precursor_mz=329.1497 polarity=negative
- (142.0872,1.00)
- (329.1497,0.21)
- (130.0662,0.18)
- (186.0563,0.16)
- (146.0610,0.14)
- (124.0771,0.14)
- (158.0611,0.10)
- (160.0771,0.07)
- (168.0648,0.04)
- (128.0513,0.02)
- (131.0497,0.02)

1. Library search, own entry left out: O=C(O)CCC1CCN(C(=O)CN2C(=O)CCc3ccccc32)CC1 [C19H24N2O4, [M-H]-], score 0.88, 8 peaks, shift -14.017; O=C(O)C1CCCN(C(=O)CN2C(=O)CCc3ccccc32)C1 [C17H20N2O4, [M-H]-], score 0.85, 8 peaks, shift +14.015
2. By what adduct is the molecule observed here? [M-H]-
3. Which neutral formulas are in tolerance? C18H25ClF2O (+2.4 ppm), C18H22N2O4 (-3.0 ppm), C13H25F3N2O2S (-5.8 ppm); 46 CHNOPSFCl formulas within 10 ppm
4. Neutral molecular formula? C18H22N2O4
5. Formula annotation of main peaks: 186.0563 C11H8NO2-; 142.0872 C7H12NO2-; 130.0662 C9H8N-
6. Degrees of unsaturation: 9
7. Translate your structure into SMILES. O=C(CN1C(=O)CCc2ccccc21)NC1CCC(C(=O)O)CC1
8. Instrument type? Bruker timsTOF Pro 2
9. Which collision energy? 40 eV
10. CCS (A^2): 188.3
